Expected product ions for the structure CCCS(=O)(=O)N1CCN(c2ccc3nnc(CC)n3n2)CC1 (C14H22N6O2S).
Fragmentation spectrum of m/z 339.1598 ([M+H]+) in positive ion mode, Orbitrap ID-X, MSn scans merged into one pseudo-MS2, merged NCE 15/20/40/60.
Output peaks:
56.0491:5 149.0817:15 176.0928:7 190.1084:11 203.1037:3 204.1242:16 231.1352:9 339.1593:100
